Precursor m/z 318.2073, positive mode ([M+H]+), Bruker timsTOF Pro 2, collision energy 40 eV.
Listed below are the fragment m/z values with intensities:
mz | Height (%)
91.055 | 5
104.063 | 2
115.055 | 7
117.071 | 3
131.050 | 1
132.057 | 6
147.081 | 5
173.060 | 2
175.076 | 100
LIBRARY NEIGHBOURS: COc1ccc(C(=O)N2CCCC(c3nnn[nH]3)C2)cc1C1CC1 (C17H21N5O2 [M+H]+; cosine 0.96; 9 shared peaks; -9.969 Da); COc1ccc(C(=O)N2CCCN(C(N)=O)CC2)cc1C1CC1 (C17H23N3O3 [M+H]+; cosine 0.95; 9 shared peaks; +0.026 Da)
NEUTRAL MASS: 317.1991
CANDIDATE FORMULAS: C19H27NO3 (+2.9 ppm), C17H24FN5 (-4.9 ppm), C14H28ClN5O (+5.6 ppm); 12 CHNOPSFCl formulas within 10 ppm
FORMULA: C19H27NO3
FRAGMENTS: 175.076 C11H11O2+; 132.057 C9H8O+; 115.055 C9H7+
SMILES: CCCC1(CO)CCN(C(=O)c2ccc(OC)c(C3CC3)c2)C1
